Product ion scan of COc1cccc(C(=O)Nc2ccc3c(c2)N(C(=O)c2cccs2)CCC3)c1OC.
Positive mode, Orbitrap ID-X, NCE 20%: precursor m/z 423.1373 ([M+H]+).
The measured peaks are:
30-100% | 165.0546 [C9H9O3+]
5-30% | 311.1030 [C17H15N2O4+],357.1448,423.1377 [C23H23N2O4S+]
